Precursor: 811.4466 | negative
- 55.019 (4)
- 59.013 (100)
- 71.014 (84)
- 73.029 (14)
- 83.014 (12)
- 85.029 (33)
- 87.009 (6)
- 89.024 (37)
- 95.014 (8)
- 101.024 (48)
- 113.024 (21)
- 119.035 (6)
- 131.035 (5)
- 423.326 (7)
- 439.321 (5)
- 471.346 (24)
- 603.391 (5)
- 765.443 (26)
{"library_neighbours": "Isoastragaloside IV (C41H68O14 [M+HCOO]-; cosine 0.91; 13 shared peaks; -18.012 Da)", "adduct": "[M+HCOO]-", "neutral_mass": "766.4503", "formula": "C41H66O13", "fragments": "101.024 C4H5O3-; 71.014 C3H3O2-; 59.013 C2H3O2-", "class": "Prenol lipids / Triterpenoids", "np_class": "Terpenoids / Triterpenoids", "smiles": "CC1(C)CCC2(C(=O)O)CCC3(C)C(=CCC4C5(C)CCC(OC6OCC(O)C(O)C6OC6OC(CO)C(O)C(O)C6O)C(C)(CO)C5CCC43C)C2C1", "name": "Cauloside C", "instrument": "Orbitrap ID-X", "collision_energy": "merged NCE 15/20/60"}
